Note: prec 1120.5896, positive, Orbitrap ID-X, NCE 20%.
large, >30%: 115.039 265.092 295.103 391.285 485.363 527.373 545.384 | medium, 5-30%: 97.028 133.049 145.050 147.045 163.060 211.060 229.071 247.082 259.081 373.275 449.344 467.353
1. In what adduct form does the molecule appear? [M+NH4]+
2. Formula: C54H86O23
3. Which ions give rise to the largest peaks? 545.384 C33H53O6+; 527.373 C33H51O5+; 485.363 C31H49O4+; 295.103 C11H19O9+; 265.092 C10H17O8+; 229.071 C10H13O6+; 115.039 C5H7O3+; 97.028 C5H5O2+
4. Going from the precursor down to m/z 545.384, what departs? C21H37NO17
5. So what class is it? Lipids and lipid-like molecules > Prenol lipids > Triterpenoids
6. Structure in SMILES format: C=C(C)C(C)C1OC23CC4(CO2)C(CCC2C5(C)CCC(OC6OCC(O)C(OC7OC(CO)C(O)C(OC8OCC(O)C(O)C8O)C7O)C6OC6OC(CO)C(O)C6O)C(C)(C)C5CCC24C)C3C(C)(O)C1OC(C)=O
